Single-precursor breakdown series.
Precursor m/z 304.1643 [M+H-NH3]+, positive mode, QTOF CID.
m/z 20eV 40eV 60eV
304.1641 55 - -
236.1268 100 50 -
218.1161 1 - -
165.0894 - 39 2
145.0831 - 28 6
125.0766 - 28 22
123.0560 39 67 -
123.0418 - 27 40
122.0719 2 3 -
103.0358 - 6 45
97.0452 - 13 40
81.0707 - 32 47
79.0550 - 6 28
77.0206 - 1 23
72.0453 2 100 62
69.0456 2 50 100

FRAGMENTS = 123.0560 C6H7N2O+, 123.0418 C7H7O2+, 81.0707 C6H9+, 79.0550 C6H7+, 72.0453 C3H6NO+, 69.0456 C3H5N2+
FORMULA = C16H24N4O3
SMILES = COC1CCCCN(CC(=O)Nc2cc(C3CC3)n(C)n2)C1=O
